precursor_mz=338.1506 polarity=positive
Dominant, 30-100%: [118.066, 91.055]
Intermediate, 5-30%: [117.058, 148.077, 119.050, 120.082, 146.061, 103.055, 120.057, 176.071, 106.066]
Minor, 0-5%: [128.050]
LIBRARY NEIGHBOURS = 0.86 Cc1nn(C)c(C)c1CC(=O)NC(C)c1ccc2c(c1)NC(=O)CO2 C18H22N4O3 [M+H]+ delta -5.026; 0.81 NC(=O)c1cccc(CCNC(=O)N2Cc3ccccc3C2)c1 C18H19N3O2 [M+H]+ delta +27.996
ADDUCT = [M+H]+
NEUTRAL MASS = 337.1426
FORMULA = C19H19N3O3
FRAGMENTS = 148.077 C9H10NO+; 146.061 C9H8NO+; 120.082 C8H10N+; 119.050 C8H7O+; 118.066 C8H8N+; 117.058 C8H7N+; 103.055 C8H7+; 91.055 C7H7+
DIAGNOSTIC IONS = 91.055 = benzyl/tropylium
NAME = N-[1-(3-oxo-3,4-dihydro-2H-1,4-benzoxazin-6-yl)ethyl]-2-(pyridin-3-yl)cyclopropane-1-carboxamide
SMILES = CC(NC(=O)C1CC1c1cccnc1)c1ccc2c(c1)NC(=O)CO2
INSTRUMENT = Bruker timsTOF Pro 2
COLLISION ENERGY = 60 eV
CCS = 174.6
